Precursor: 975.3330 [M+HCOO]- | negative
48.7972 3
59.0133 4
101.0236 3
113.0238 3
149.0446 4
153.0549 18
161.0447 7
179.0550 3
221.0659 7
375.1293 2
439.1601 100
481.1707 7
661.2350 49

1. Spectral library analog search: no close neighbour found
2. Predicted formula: C42H58O23
3. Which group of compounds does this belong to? Organooxygen compounds
4. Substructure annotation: ester; alcohol; glycoside; benzene ring
5. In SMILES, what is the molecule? CC(=O)OCC1OC(OC(CC(=O)OCc2ccc(OC3OC(CO)C(O)C(O)C3O)cc2)(CC(C)C)C(=O)OCc2ccc(OC3OC(CO)C(O)C(O)C3O)cc2)C(O)C(O)C1O
6. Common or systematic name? Gymnoside III
7. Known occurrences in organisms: Gymnadenia conopsea
8. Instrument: Orbitrap ID-X
9. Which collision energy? NCE 20%
